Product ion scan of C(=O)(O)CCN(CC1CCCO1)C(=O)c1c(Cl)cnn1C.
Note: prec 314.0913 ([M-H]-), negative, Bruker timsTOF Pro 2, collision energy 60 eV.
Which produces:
strong (>30%): 72.973 87.996
medium (5-30%): 115.007 [C4H4ClN2-]
